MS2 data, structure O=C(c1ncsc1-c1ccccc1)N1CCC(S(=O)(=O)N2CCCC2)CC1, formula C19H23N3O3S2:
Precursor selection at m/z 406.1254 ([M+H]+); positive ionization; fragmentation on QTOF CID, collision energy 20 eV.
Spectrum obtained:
84.0819 3 C5H10N+
188.0172 42 C10H6NOS+
217.0439 5 C11H9N2OS+
271.0907 70 C15H15N2OS+
406.1261 100 C19H24N3O3S2+
Ion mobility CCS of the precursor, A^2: 191.6
